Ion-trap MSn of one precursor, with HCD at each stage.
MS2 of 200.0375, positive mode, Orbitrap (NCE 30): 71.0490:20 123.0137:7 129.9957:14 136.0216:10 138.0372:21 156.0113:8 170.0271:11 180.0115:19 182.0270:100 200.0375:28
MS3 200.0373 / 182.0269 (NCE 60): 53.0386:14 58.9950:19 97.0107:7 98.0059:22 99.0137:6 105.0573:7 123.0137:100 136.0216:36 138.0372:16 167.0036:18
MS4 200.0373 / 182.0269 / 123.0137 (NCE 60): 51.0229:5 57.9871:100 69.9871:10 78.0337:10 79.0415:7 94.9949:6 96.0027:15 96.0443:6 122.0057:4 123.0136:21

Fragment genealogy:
C8H10NO3S+, minus H2O gives C8H8NO2S+, minus C2H3O2 gives C6H5NS+
{"adduct": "[M+H]+", "formula": "C8H9NO3S", "smiles": "O=C(O)c1cnc(C2CCCO2)s1", "name": "2-(oxolan-2-yl)-1,3-thiazole-5-carboxylic acid"}
